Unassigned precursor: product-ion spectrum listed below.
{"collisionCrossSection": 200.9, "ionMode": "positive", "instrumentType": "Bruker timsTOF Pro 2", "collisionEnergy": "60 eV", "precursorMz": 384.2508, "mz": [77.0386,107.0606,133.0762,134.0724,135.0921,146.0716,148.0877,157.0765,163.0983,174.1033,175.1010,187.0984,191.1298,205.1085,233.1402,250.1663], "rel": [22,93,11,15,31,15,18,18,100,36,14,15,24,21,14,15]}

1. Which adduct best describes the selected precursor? [M+H]+
2. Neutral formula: C20H29N7O
3. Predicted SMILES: CNC(=O)c1nc(C)c(C)c(N2CCC(NCc3cc(C4CCC4)[nH]n3)C2)n1
